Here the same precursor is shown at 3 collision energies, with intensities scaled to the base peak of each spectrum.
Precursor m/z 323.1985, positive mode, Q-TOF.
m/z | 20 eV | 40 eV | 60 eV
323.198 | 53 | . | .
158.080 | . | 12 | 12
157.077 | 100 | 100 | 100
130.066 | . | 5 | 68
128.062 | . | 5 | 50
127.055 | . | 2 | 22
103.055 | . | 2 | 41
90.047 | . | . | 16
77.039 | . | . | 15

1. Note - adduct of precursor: [M+H]+
2. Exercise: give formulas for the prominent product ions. 157.077 C10H9N2+; 130.066 C9H8N+; 128.062 C10H8+; 127.055 C10H7+; 103.055 C8H7+; 90.047 C7H6+; 77.039 C6H5+
3. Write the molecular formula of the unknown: C18H22N6
4. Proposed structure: CCc1nc2n(n1)CC(NCc1ccc(-n3cccn3)cc1)CC2
